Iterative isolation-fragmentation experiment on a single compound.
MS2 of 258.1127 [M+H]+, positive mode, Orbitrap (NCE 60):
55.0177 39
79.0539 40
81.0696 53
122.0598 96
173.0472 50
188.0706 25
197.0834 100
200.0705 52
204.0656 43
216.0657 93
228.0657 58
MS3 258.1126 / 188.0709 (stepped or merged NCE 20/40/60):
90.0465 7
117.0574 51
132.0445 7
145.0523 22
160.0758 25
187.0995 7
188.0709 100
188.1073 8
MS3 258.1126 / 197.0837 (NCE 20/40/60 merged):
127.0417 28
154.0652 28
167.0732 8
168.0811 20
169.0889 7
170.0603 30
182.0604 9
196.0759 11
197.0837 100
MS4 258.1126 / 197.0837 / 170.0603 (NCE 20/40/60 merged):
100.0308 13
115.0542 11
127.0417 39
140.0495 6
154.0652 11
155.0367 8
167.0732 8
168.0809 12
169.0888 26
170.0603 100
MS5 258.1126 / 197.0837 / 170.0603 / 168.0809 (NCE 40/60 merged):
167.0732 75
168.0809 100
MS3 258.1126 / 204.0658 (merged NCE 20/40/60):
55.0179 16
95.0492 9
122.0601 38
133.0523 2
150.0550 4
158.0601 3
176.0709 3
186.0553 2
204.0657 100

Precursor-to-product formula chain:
C15H16NO3+, minus C4H6O gives C11H10NO2+
C15H16NO3+, minus C2H5O2 gives C13H11NO+, minus C2H3 gives C11H8NO+
C15H16NO3+, minus C4H6 gives C11H10NO3+
{"formula": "C15H15NO3", "smiles": "COc1ccc2[nH]c(=O)c3c(c2c1)OC(C)(C)C=C3", "name": "Haplamine", "main_genus": "Haplophyllum"}
